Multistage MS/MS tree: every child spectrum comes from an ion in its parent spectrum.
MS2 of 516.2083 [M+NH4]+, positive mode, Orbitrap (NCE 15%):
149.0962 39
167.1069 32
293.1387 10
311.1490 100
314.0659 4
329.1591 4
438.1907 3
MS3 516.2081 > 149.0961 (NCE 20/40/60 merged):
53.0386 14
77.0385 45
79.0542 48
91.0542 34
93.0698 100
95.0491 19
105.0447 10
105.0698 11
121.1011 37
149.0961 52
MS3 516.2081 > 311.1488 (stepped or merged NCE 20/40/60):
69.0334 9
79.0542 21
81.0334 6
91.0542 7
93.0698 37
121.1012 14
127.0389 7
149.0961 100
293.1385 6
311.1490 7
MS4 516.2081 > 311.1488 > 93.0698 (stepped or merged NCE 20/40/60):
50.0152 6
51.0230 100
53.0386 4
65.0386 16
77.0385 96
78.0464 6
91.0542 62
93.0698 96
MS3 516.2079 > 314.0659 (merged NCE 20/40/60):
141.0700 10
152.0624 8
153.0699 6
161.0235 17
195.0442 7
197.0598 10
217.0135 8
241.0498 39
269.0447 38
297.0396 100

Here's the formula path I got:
C23H34NO12+ -(C13H21NO11)-> C10H13O+
C23H34NO12+ -(C7H11NO6)-> C16H23O6+ -(C9H14O6)-> C7H9+
formula: C23H30O12
smiles: CC(C)(O)C1CC=C(C(=O)OCC2OC(Oc3c(O)cc(C(=O)O)cc3O)C(O)C(O)C2O)CC1
